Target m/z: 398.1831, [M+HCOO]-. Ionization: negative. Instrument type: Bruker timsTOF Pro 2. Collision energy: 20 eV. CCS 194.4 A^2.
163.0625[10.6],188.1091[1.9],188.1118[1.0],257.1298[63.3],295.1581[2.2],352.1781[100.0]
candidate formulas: C11H24F5N5O2 (-0.3 ppm), C19H23N5O2 (-0.8 ppm), C14H29ClFN5S (+9.3 ppm); 31 CHNOPSFCl formulas within 10 ppm
formula: C19H23N5O2
fragments: 352.1781 C19H22N5O2-, 257.1298 C15H17N2O2-, 163.0625 C7H7N4O-
neutral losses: CH2O2 (formic acid from the adduct) to 352.1781
smiles: CNC(=O)C1Cn2c(C)nnc2CN1C(=O)c1ccc2c(c1)CCCC2
